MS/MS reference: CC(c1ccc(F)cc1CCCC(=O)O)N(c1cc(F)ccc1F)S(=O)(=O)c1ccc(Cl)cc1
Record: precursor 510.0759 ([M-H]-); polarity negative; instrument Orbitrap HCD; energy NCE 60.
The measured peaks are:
| m/z | rel. int. |
|---|---|
| 301.985 | 100 |
| 238.023 | 38 |
| 236.008 | 2 |
| 218.017 | 25 |
| 198.011 | 2 |
| 190.986 | 2 |
| 182.041 | 4 |
| 128.032 | 50 |
| 127.024 | 13 |
| 126.995 | 5 |
